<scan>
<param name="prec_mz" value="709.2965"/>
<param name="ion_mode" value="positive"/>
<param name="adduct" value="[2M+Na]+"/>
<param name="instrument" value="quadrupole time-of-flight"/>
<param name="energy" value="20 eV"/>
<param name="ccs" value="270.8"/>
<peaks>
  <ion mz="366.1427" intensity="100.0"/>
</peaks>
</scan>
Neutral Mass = 343.1532
Formula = C18H21N3O4
Precursor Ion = C36H42N6NaO8+
Fragments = 366.1427 C18H21N3NaO4+
Rdbe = 10
